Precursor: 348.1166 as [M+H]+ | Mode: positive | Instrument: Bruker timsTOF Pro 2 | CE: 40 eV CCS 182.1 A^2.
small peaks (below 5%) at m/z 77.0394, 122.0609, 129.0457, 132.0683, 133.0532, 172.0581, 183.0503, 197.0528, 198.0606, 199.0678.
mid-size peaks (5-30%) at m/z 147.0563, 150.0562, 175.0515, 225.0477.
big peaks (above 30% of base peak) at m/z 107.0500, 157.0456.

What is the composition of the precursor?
C17H16F2N3O3+
Which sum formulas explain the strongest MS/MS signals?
225.0477 C10H7F2N2O2+; 157.0456 C8H7F2O+
To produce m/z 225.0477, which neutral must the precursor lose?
C7H9NO
What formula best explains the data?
C17H15F2N3O3
Count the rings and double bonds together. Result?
11
Annotation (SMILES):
o1nc(Cc2ccc(OC(F)F)cc2)nc1-c1noc2c1CCCC2
